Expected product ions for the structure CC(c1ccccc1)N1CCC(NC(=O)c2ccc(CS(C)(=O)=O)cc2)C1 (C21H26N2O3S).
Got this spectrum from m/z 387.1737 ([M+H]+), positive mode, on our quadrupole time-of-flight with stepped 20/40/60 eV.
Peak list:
77.039 (6) C6H5+;
79.055 (6) C6H7+;
90.047 (7) C7H6+;
103.055 (7) C8H7+;
105.070 (75) C8H9+;
118.042 (30) C8H6O+;
197.028 (27) C9H9O3S+;
204.127 (20) C12H16N2O+;
283.112 (100);
387.174 (85) C21H27N2O3S+
Ion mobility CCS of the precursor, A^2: 203.1
